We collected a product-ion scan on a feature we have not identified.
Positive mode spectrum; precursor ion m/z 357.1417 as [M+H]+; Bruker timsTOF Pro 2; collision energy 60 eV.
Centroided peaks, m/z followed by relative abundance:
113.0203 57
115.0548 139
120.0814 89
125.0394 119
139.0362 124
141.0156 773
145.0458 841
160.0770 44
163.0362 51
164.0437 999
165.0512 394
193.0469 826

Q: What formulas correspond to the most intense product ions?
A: 193.0469 C11H7F2O+; 165.0512 C10H7F2+; 164.0437 C10H6F2+
Q: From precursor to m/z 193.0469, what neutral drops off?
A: C9H12N2O
Q: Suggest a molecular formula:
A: C20H18F2N2O2
Q: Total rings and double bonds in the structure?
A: 12
Q: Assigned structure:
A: CNC(=O)c1cccc(NCc2ccc(-c3c(F)cccc3F)o2)c1C
